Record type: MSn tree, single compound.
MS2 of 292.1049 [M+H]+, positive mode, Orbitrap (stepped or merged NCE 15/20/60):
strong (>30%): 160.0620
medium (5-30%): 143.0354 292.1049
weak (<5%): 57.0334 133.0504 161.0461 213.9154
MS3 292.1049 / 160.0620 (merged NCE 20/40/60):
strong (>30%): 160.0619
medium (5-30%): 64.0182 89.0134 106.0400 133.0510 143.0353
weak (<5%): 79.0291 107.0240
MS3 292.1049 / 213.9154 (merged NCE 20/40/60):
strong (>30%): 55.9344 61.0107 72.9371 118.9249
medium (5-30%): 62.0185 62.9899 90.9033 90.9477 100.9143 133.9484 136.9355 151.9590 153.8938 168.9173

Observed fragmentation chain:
C12H14N5O4+, minus C5H8O4 gives C7H6N5+
1. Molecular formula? C12H13N5O4
2. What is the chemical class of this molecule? Pyrrolopyrimidine nucleosides and nucleotides
3. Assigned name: Toyocamycin
4. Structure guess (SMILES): N#Cc1cn(C2OC(CO)C(O)C2O)c2ncnc(N)c12
5. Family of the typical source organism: Streptomycetaceae
